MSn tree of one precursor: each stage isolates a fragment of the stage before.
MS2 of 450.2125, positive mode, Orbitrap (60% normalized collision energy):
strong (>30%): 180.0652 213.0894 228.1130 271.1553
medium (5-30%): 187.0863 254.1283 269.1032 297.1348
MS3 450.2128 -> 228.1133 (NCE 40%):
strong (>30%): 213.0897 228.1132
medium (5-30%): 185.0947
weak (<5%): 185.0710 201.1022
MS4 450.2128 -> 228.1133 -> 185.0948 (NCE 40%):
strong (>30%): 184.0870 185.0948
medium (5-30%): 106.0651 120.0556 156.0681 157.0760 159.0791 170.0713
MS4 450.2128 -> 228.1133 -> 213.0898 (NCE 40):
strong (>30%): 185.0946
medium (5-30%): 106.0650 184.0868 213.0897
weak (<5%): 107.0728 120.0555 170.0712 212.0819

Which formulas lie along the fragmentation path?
C24H28N5O4+ -(C11H14N2O3)-> C13H14N3O+ -(C2H3O)-> C11H11N3+
C24H28N5O4+ -(C11H14N2O3)-> C13H14N3O+ -(CH3)-> C12H11N3O+
Adduct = [M+H]+
Formula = C24H27N5O4
Smiles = COc1ccc(-c2ccc(N3CCN(C(=O)Nc4cc(OC)cc(OC)c4)CC3)nn2)cc1
